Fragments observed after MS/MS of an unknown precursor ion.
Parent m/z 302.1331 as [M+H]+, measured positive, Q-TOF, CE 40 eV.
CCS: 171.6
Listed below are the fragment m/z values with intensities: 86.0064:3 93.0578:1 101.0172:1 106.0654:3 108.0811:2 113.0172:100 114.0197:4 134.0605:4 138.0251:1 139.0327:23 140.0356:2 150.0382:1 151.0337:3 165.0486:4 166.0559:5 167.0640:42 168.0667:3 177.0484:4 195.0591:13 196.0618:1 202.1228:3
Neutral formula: C16H19N3OS. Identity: N-methyl-N-phenyl-1-(1,3-thiazol-2-yl)piperidine-4-carboxamide. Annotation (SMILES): CN(C(=O)C1CCN(c2nccs2)CC1)c1ccccc1.
